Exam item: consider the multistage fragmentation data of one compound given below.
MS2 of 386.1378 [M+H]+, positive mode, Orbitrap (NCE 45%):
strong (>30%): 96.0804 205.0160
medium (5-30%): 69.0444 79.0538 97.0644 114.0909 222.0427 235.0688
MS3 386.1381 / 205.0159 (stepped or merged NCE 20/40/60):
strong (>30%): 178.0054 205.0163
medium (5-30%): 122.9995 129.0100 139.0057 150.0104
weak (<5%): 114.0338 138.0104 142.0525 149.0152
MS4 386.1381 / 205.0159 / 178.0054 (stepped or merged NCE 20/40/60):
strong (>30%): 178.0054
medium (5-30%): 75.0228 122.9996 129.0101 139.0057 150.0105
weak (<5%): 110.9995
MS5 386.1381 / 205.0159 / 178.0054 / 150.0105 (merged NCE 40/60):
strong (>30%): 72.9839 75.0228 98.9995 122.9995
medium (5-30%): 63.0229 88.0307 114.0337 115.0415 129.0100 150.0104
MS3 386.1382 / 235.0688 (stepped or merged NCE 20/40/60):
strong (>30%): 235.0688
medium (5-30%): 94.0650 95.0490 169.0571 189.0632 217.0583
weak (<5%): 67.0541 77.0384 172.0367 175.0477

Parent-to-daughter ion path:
C19H21ClN5O2+, minus C9H15N3O gives C10H6ClN2O+, minus CHN gives C9H5ClNO+, minus CO gives C8H5ClN+
FORMULA	C19H20ClN5O2
SMILES	O=C(NC1CC(Cn2ccnc2)CC1O)c1cn[nH]c1-c1ccc(Cl)cc1
